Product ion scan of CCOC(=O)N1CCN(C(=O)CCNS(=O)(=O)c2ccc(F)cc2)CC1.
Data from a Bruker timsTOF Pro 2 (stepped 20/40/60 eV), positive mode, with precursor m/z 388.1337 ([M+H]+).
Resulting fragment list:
intense (above 30% of base peak): 95.0297 / 113.0715 / 158.9916 / 159.1133 / 188.0180 / 342.0927 / 388.1345
moderate (5-30%): 142.9967
CCS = 187.6
